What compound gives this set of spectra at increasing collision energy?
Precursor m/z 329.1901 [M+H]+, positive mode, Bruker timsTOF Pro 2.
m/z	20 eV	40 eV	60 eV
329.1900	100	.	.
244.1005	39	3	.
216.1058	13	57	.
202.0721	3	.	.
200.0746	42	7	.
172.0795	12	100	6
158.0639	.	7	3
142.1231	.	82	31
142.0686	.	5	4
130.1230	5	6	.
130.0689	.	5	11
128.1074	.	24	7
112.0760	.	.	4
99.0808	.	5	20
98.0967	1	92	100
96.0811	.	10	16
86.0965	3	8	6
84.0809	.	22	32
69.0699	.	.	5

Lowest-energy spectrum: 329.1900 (C16H29N2O3S+) on top. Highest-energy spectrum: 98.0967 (C6H12N+) on top.
1. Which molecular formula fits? C16H28N2O3S
2. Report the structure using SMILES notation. COC1CN(C(=O)CSCC(=O)N2CCCCC2)CCC1C
3. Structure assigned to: 1-(3-methoxy-4-methylpiperidin-1-yl)-2-{[2-oxo-2-(piperidin-1-yl)ethyl]sulfanyl}ethan-1-one
